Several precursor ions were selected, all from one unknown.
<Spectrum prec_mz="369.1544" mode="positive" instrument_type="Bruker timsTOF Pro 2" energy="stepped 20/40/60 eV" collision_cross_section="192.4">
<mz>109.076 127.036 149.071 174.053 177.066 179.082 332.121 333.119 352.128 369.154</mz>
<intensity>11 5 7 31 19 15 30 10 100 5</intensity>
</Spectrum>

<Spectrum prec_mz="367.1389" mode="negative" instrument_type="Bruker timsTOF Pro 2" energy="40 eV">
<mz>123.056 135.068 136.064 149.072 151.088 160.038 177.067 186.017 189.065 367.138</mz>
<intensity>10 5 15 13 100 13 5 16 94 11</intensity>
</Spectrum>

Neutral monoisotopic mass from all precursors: 368.1471 from 369.1544 as [M+H]+; 368.1462 from 367.1389 as [M-H]-.
Formula	C17H19F3N4O2
Fragments	from the [M-H]- precursor, 189.065 C8H8F3N2-, 186.017 C8H3F3NO-, 160.038 C7H5F3N-, 151.088 C8H11N2O-, 136.064 C7H8N2O-
Name	N-[3-(aminomethyl)-5-(trifluoromethyl)phenyl]-5,6-diethyl-3-oxo-2,3-dihydropyridazine-4-carboxamide
Smiles	NCc1cc(NC(=O)c2c(CC)c(CC)n[nH]c2=O)cc(C(F)(F)F)c1
